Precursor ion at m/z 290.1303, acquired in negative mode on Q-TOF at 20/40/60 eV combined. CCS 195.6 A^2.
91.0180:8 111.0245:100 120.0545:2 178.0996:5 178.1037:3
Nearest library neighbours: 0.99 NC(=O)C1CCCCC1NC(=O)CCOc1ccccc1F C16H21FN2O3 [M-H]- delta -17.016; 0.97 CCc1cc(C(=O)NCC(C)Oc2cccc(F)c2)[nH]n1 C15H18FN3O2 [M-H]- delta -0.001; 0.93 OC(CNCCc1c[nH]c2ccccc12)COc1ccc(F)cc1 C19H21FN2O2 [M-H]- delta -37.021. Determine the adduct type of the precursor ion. [M-H]-. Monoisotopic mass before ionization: 291.1383. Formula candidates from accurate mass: C15H18FN3O2 (-2.5 ppm), C13H23FNO3P (-8.2 ppm), C11H22N3O4P (+9.6 ppm); 20 CHNOPSFCl formulas within 10 ppm. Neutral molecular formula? C15H18FN3O2. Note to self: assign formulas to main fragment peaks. 91.0180 C6H3O-. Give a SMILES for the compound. CCc1cc(C(=O)NC(C)COc2ccc(F)cc2)[nH]n1.
